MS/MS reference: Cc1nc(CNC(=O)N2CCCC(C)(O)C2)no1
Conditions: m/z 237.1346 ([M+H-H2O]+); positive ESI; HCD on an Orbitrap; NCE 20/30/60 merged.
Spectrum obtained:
above 30% of base peak: 98.0961, 124.0753 | 5-30%: 177.0655, 96.0441, 70.0649, 79.0538, 81.0696, 146.0233, 237.1357, 69.0695
